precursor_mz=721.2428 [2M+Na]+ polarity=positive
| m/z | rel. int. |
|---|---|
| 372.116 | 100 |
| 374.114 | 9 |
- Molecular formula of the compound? C17H20FN3O2S
- Formula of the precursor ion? C34H40F2N6NaO4S2+
- MS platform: Bruker timsTOF Pro 2
- Energy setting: 20/40/60 eV combined
- Collision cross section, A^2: 246.7
